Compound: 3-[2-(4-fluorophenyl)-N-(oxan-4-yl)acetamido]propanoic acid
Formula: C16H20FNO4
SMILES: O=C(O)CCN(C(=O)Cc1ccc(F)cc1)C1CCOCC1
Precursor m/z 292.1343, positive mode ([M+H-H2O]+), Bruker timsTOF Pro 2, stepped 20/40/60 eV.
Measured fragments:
+++ [30-100%]:
109.0453 [C7H6F+], 114.0919 [C6H12NO+]
++ [5-30%]:
70.0652 [C4H8N+], 83.0491 [C5H7O+], 156.1025 [C8H14NO2+], 168.0815 [C9H11FNO+], 292.1340 [C16H19FNO3+]
Ion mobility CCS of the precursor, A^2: 162.8
